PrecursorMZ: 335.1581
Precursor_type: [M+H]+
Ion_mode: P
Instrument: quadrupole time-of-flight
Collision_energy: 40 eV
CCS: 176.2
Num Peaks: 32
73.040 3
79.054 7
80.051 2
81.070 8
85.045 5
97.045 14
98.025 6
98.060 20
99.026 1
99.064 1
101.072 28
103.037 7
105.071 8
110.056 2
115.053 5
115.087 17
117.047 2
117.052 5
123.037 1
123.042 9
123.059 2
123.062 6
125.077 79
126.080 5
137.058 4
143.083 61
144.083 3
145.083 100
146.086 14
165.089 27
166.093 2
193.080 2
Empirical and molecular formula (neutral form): C15H21F3N2O3
What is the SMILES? C1CC(C(F)(F)F)CCC1CC(=O)N(CC)C1CC(=O)NC1=O
